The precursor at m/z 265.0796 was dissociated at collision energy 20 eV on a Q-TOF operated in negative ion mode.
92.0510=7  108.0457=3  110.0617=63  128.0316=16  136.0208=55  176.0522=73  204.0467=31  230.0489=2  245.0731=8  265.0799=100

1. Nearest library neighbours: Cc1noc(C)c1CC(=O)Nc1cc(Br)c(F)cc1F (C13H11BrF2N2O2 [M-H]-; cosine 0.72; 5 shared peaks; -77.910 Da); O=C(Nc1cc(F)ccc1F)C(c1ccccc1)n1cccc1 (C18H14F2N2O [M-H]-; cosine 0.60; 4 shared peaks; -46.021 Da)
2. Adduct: [M-H]-
3. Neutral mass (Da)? 266.0867
4. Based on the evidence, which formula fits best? C13H12F2N2O2
5. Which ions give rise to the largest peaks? 136.0208 C7H3FNO-; 128.0316 C6H4F2N-; 110.0617 C6H8NO-
6. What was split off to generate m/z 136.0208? C6H8FNO
7. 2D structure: C(=O)(Cc1c(C)noc1C)Nc1cc(F)ccc1F
8. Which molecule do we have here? N-(2,5-difluorophenyl)-2-(3,5-dimethyl-1,2-oxazol-4-yl)acetamide
